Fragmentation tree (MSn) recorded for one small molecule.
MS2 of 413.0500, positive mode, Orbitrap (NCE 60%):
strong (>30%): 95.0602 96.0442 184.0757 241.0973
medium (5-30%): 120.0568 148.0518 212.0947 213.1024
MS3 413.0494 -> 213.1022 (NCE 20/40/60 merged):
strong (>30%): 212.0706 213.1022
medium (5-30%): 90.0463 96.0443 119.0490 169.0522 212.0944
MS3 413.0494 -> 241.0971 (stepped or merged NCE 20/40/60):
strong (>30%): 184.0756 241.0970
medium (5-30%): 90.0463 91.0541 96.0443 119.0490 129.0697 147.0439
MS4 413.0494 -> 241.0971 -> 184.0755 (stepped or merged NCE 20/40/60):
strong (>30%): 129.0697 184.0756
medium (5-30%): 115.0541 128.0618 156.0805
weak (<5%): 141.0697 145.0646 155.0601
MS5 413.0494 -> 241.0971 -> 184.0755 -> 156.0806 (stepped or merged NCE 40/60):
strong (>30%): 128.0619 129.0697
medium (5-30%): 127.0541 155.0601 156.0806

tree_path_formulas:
C20H18BrN2O3+ -(C7H5BrO2)-> C13H13N2O+
C20H18BrN2O3+ -(C6H5BrO)-> C14H13N2O2+ -(C2H3NO)-> C12H10NO+ -(CO)-> C11H10N+
{"adduct": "[M+H]+", "formula": "C20H17BrN2O3", "smiles": "COc1ccc(C(=O)Nc2cccnc2)cc1COc1ccccc1Br", "name": "3-[(2-bromophenoxy)methyl]-4-methoxy-N-(3-pyridinyl)benzamide"}
